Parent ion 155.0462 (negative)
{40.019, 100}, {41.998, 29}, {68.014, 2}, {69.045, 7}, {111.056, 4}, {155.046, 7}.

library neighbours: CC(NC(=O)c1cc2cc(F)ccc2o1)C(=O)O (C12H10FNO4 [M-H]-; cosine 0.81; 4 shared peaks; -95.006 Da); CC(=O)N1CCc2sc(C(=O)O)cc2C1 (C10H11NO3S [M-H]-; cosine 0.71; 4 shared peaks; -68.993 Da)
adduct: [M-H]-
candidate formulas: C6H8N2O3 (-0.1 ppm), C4H10F2N2S (+1.3 ppm)
formula: C6H8N2O3
fragments: 111.056 C5H7N2O-; 69.045 C3H5N2-; 41.998 CNO-
diagnostic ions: 41.998 = cyanate
smiles: CCn1[nH]c(C(=O)O)cc1=O
instrument: Orbitrap ID-X
collision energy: 20% (normalized)
